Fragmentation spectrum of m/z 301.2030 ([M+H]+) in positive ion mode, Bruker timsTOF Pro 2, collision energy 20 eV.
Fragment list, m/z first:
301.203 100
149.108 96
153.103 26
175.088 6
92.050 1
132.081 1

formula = C17H24N4O
name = 3-{6-azaspiro[2.5]octan-1-yl}-1-cyclopropyl-1-[(pyridin-2-yl)methyl]urea
smiles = O=C(NC1CC12CCNCC2)N(Cc1ccccn1)C1CC1
